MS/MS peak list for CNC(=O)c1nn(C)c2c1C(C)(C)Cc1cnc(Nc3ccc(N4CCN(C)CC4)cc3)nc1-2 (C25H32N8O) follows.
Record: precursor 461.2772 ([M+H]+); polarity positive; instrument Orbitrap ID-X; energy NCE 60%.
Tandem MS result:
42.0338:11 56.0493:11 58.0650:76 70.0650:100 71.0728:13 72.0806:21 118.0650:9 119.0728:14 132.0808:13 145.0888:10 161.1075:15 176.1312:23 317.1524:9 345.1837:11 372.1576:20 374.1740:11 376.1900:20 387.2184:17 402.2428:10 404.2209:12
